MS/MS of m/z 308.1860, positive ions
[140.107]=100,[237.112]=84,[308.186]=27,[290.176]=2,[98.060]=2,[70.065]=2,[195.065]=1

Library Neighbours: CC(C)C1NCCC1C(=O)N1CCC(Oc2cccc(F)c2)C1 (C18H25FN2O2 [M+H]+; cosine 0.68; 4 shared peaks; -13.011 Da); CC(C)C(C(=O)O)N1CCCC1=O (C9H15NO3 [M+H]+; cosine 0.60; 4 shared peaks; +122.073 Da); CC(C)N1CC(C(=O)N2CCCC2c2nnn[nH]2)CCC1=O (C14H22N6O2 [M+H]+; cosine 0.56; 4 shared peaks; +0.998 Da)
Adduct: [M+H]+
Neutral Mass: 307.1784
Candidate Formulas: C10H25N7O2S (-1.0 ppm), C17H25NO4 (+1.2 ppm), C14H26FNO5 (-2.5 ppm), C12H26ClN5O2 (+4.0 ppm); 8 CHNOPSFCl formulas within 5 ppm
Formula: C17H25NO4
Fragments: 237.112 C13H17O4+, 140.107 C8H14NO+
Neutral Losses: C4H9N (pyrrolidine) to 237.112
Groups: ketone; methoxy; tertiary amine; benzene ring; pyrrolidine
Smiles: COc1cc(OC)c(C(=O)CCCN2CCCC2)c(OC)c1
Name: Buflomedil
Instrument: Orbitrap ID-X
Collision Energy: NCE 20
